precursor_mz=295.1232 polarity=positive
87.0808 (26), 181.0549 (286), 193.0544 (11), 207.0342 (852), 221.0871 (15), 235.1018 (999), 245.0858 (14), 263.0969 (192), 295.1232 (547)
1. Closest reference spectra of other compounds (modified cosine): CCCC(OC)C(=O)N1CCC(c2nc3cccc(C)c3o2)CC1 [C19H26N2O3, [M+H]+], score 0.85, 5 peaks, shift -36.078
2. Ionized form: [M+H]+
3. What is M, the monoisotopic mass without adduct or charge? 294.1150
4. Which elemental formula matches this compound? C13H18N4O2S
5. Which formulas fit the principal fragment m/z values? 235.1018 C11H15N4S+, 207.0342 C8H7N4OS+, 181.0549 C7H9N4S+
6. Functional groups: amide, methoxy, pyrazole, thiazole
7. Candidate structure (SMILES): CCCC(OC)C(=O)Nc1nc(-c2cnn(C)c2)cs1
8. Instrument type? Bruker timsTOF Pro 2
9. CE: 20 eV
10. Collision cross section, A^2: 172.0
